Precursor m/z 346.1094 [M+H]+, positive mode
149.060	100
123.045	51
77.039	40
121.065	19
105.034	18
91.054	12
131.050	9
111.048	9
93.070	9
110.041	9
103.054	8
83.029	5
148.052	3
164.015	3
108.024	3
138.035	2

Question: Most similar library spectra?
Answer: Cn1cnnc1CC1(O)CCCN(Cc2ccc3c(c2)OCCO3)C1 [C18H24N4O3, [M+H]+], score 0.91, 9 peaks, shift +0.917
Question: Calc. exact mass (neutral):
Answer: 345.1013
Question: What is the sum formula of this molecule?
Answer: C18H16FNO5
Question: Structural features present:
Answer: ester, amide, methoxy, benzene ring, aryl fluoride
Question: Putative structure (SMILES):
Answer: COC(=O)c1cc(NC(=O)Cc2ccc3c(c2)OCCO3)ccc1F
Question: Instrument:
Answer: Bruker timsTOF Pro 2
Question: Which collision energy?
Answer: 60 eV
Question: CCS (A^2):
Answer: 185.5
